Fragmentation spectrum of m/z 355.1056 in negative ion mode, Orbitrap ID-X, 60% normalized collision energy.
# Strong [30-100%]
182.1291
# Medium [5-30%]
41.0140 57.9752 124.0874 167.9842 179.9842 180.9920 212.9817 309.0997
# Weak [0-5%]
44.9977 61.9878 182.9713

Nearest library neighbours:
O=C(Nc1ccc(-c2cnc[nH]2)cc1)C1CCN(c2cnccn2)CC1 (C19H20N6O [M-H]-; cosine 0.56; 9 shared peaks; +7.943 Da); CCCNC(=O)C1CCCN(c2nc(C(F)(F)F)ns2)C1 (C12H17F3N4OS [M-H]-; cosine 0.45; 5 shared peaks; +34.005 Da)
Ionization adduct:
[M+HCOO]-
Exact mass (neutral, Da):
310.1075
Formula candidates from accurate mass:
C11H17F3N4OS (-0.4 ppm), C12H19FO8 (+3.2 ppm), C14H16F2N4S (+3.3 ppm), C10H16F2N4O5 (-4.8 ppm); 22 CHNOPSFCl formulas within 5 ppm
Based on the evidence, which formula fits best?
C11H17F3N4OS
Can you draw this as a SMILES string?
CC1(C)CN(CCNc2nc(C(F)(F)F)ns2)CCO1
